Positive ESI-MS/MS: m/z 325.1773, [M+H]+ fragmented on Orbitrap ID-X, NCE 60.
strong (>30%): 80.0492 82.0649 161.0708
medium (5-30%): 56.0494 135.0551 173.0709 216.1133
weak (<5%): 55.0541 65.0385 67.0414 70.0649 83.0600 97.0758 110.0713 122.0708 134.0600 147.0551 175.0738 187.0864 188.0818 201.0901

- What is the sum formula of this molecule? C17H20N6O
- What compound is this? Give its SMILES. c1ccc2oc(N3CCN(Cc4nnc5n4CCC5)CC3)nc2c1
